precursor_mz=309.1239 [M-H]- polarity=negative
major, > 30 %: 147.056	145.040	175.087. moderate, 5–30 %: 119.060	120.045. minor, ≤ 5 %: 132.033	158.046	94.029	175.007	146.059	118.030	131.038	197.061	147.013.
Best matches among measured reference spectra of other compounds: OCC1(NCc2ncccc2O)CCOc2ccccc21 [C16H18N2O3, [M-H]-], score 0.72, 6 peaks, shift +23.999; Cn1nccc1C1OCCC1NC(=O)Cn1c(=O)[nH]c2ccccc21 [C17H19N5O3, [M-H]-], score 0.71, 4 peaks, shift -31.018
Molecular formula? C18H18N2O3
Annotated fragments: 175.087 C10H11N2O-, 158.046 C9H6N2O-, 147.056 C8H7N2O-, 145.040 C8H5N2O-, 120.045 C7H6NO-, 119.060 C7H7N2-
Best-matching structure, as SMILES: O=C(O)c1ccc(CN2CCN3CCOc4cccc2c43)cc1
Name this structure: 4-({4-oxa-1,10-diazatricyclo[7.3.1.0,5,13]trideca-5,7,9(13)-trien-10-yl}methyl)benzoic acid
Which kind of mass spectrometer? Bruker timsTOF Pro 2
Which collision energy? 60 eV
CCS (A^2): 186.5
